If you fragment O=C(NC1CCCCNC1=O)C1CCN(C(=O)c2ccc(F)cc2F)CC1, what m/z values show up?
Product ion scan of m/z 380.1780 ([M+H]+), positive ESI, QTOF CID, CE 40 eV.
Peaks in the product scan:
m/z 84.0811=30 (C5H10N+);129.1027=24 (C6H13N2O+);141.0151=100 (C7H3F2O+);170.0421=6 (C8H6F2NO+);224.0888=33 (C12H12F2NO+);251.0997=5 (C13H13F2N2O+);252.0841=3 (C13H12F2NO2+).
Ion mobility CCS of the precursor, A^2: 182.9
